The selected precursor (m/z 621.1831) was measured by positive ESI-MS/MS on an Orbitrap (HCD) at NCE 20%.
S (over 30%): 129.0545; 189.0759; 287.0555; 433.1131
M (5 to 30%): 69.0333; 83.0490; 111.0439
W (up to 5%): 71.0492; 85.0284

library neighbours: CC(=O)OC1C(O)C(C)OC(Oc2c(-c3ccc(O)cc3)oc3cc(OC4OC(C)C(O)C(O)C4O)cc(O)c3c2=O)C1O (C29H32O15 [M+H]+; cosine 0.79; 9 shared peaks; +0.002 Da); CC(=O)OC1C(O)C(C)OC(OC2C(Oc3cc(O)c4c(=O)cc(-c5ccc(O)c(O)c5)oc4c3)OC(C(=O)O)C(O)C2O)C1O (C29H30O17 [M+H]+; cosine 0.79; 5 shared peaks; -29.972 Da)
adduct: [M+H]+
neutral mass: 620.1741
formula: C29H32O15
class: Flavonoid glycosides
smiles: CC(=O)OC1C(C)OC(Oc2c(-c3ccc(O)cc3)oc3cc(OC4OC(C)C(O)C(O)C4O)cc(O)c3c2=O)C(O)C1O
